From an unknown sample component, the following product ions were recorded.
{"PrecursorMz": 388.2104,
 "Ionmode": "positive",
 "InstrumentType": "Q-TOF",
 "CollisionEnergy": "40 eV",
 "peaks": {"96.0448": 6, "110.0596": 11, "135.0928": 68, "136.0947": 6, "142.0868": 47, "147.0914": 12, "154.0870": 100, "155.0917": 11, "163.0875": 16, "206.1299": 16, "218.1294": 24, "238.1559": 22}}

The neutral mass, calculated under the [M+H]+ assumption, is 388.2104 - 1.0073 = 387.2031 Da.
60 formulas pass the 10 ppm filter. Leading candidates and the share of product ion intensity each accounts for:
C15H26FN7O4 +0.2 ppm, 100%
C18H25N7O3 +3.2 ppm, 100%
C16H27F2N7S +3.8 ppm, 100%
C15H29N7O3S -5.5 ppm, 100%
Parsimony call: C18H25N7O3 (+3.2 ppm, RDBE 10) beats C15H26FN7O4, which covers the fragments equally but needs more heteroatom kinds.
Formulas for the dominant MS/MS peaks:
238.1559 C12H20N3O2+, loss of C6H6N4O
218.1294 C12H16N3O+, loss of C6H10N4O2
206.1299 C11H16N3O+, loss of C7H10N4O2
163.0875 C9H11N2O+, loss of C9H15N5O2
154.0870 C8H12NO2+, loss of C10H14N6O
142.0868 C7H12NO2+, loss of C11H14N6O
135.0928 C8H11N2+, loss of C10H15N5O3
Fragment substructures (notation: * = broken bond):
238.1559 *C1CC(=O)N(CCOC)C1c1cnn(C)c1C
218.1294 *CCN1C(=O)CC(C*)C1c1cnn(C)c1C
154.0870 *CC1CC(=O)N(CCOC)C1*
142.0868 *C1CC(=O)N(CCOC)C1*
Taken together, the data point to COCCN1C(=O)CC(CNc2cncc(C(N)=O)n2)C1c1cnn(C)c1C (C18H25N7O3).
